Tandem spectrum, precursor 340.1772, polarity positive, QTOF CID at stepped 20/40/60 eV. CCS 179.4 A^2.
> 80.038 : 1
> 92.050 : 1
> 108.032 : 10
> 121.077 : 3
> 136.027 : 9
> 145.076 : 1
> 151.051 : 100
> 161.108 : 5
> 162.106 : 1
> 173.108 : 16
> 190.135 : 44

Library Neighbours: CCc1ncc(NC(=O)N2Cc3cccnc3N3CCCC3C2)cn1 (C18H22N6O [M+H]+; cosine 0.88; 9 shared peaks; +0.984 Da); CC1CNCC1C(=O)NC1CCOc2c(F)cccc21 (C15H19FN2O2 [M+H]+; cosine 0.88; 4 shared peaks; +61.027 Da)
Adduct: [M+H]+
Candidate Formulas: C18H21N5O2 (+1.2 ppm), C10H22F5N5O2 (+1.6 ppm), C15H27F2NO3S (+5.8 ppm), C10H22FN7O5 (+9.7 ppm); 33 CHNOPSFCl formulas within 10 ppm
Formula: C18H21N5O2
Fragments: 190.135 C11H16N3+, 173.108 C11H13N2+, 161.108 C10H13N2+, 151.051 C7H7N2O2+, 121.077 C7H9N2+
Smiles: COc1cncc(NC(=O)N2Cc3cccnc3N3CCCC3C2)c1
